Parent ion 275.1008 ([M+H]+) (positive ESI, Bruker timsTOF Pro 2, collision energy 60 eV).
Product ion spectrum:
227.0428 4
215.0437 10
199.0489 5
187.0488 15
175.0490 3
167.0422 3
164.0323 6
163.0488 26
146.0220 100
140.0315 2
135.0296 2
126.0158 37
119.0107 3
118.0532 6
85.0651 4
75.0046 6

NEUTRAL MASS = 274.0929
PRECURSOR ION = C12H14F3N2O2+
FRAGMENTS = 187.0488 C8H6F3N2+, 163.0488 C6H6F3N2+, 146.0220 C6H3F3N+
NEUTRAL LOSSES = C4H8O2 (C4H8O2) to 187.0488
FORMULA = C12H13F3N2O2
RDBE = 6
GROUPS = amide; pyridine; trifluoromethyl
SMILES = CC1CCC(C(=O)Nc2cc(C(F)(F)F)ccn2)O1
